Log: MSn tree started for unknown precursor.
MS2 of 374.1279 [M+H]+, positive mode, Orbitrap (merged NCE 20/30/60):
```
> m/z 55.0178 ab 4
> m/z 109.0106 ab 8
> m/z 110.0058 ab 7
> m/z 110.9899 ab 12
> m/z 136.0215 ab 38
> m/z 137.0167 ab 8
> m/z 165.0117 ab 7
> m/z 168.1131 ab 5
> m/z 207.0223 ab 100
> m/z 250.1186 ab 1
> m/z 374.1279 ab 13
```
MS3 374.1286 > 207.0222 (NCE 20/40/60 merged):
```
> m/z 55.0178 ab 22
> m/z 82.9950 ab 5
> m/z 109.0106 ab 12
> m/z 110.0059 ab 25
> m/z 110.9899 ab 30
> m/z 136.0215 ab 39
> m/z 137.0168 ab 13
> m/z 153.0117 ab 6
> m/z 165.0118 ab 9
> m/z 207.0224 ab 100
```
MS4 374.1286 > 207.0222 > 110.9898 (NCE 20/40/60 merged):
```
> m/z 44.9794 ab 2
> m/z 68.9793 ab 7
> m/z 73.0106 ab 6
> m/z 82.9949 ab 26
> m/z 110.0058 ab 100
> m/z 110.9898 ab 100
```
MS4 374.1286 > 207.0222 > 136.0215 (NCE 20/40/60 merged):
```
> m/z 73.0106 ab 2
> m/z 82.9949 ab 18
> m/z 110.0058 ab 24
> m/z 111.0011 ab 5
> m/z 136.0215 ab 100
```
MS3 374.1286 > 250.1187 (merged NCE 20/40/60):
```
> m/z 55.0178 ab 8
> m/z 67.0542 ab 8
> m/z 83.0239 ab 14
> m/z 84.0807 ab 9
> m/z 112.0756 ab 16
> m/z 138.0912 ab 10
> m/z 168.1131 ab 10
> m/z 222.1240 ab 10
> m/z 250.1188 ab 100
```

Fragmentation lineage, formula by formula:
C17H20N5O3S+ -(C8H13N3O)-> C9H7N2O2S+
Assigned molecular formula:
C17H19N5O3S
Inferred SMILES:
Cc1noc(C2CCN(C(=O)CCc3nnc(-c4ccsc4)o3)CC2)n1
